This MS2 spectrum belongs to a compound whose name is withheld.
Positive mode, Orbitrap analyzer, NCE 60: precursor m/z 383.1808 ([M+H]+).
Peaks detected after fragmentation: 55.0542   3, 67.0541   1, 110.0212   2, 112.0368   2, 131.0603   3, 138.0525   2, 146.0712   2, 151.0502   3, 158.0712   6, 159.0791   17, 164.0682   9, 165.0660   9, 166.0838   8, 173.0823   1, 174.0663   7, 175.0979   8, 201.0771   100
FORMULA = C17H21F3N6O
SMILES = O=C(NCc1ccnc(-n2ccnc2)c1)NCC1CCN(CC(F)(F)F)C1
